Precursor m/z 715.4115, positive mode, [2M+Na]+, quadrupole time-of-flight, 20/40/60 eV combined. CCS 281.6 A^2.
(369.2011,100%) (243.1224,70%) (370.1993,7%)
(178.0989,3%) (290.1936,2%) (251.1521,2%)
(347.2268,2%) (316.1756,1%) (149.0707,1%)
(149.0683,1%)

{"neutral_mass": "346.2117", "formula": "C17H26N6O2", "smiles": "Cc1c(C2C(NCc3noc(C(C)(C)C)n3)CC(=O)N2C)cnn1C"}
